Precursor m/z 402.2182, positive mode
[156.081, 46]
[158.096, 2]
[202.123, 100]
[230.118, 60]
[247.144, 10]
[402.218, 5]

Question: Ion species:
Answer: [M+H]+
Question: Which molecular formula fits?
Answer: C25H27N3O2
Question: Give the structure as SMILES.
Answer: CC(C)CC(C(=O)N1CCc2[nH]c3ccccc3c2C1)N1Cc2ccccc2C1=O
Question: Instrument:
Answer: Orbitrap ID-X
Question: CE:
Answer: 20% (normalized)
